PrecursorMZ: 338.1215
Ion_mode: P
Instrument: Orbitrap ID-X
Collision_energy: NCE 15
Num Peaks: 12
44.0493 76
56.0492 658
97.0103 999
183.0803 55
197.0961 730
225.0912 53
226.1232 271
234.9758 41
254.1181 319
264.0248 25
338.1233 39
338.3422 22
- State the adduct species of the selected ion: [M+H]+
- Computed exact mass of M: 337.1136
- Precursor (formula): C20H20NO2S+
- Product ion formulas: 254.1181 C16H16NO2+; 226.1232 C15H16NO+; 225.0912 C15H13O2+; 197.0961 C14H13O+; 183.0803 C13H11O+; 97.0103 C5H5S+; 56.0492 C3H6N+; 44.0493 C2H6N+
- State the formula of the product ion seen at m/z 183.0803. C13H11O+
- Which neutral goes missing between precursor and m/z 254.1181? C4H4S
- Neutral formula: C20H19NO2S
- How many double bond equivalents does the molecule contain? 12
- Moieties: amide; benzene ring; thiophene
- Putative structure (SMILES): CC(Oc1ccc(-c2ccccc2)cc1)C(=O)NCc1cccs1
- Name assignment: 2-([1,1'-biphenyl]-4-yloxy)-N-(2-thienylmethyl)propanamide
